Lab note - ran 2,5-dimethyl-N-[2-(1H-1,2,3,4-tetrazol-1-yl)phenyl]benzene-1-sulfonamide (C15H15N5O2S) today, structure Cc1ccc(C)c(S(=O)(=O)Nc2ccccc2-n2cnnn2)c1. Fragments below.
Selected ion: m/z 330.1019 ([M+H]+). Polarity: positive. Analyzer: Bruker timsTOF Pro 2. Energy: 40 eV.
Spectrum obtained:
133.0641; 999 / 132.0561; 79 / 106.0527; 114 / 105.0702; 465 / 105.0450; 103 / 103.0545; 78 / 79.0544; 101 / 79.0411; 23 / 77.0386; 81
CCS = 172.0
